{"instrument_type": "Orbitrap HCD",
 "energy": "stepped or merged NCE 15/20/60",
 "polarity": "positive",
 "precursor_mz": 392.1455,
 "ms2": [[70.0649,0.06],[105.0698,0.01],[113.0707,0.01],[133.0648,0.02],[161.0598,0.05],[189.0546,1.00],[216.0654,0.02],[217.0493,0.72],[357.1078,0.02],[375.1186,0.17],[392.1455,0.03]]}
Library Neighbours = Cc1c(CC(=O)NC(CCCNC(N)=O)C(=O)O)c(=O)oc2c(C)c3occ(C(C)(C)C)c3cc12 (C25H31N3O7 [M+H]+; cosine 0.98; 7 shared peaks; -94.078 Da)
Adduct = [M+H]+
Neutral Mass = 391.1380
Candidate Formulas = C18H21N3O7 (+0.7 ppm), C11H27ClFN7OS2 (-2.3 ppm), C10H24F2N7O3PS (+3.9 ppm), C17H24F3N3S2 (+4.7 ppm); 58 CHNOPSFCl formulas within 5 ppm
Formula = C18H21N3O7
Neutral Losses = H3N (ammonia) to 375.1186
Class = Amino acids, peptides, and analogues
Groups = carboxylic acid, amide, phenol, urea, benzene ring
Smiles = Cc1c(CC(=O)NC(CCCNC(N)=O)C(=O)O)c(=O)oc2cc(O)ccc12
Name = EiM07-20341
